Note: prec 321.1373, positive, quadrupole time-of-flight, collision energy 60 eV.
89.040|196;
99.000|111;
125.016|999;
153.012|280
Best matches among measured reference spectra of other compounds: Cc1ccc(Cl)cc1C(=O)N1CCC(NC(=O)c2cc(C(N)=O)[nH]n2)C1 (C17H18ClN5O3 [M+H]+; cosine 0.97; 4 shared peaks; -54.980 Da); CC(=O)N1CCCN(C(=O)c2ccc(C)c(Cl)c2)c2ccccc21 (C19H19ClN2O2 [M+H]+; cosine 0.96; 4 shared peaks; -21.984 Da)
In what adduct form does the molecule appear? [M+H]+
Candidate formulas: C17H21ClN2O2 (+2.7 ppm), C11H23ClF2N2O4 (-4.4 ppm), C12H22Cl2N6 (+5.4 ppm), C11H21F4N2O2P (+7.3 ppm), C12H19ClF2N6 (-8.6 ppm); 50 CHNOPSFCl formulas within 10 ppm
Elemental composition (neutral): C17H21ClN2O2
Structurally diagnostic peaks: 125.016 = chlorobenzyl
Rings/DBs: 8
Give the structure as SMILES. Cc1ccc(C(=O)N2CCC3(CCN(C)C3=O)CC2)cc1Cl
